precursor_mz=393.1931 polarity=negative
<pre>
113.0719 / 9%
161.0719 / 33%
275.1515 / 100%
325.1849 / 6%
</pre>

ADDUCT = [M-H]-
FORMULA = C22H26N4O3
FRAGMENTS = 275.1515 C14H19N4O2-, 161.0719 C9H9N2O-, 113.0719 C5H9N2O-
SMILES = C(CNC(=O)C1CCCN1C(=O)Cc1ccccc1)C(=O)NCc1cccnc1
INSTRUMENT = Orbitrap ID-X
COLLISION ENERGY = NCE 30%
